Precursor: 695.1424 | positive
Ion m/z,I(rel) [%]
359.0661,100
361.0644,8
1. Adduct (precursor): [2M+Na]+
2. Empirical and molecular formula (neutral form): C13H15F3N2O3S
3. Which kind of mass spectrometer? Bruker timsTOF Pro 2
4. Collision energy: 40 eV
5. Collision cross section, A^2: 240.3
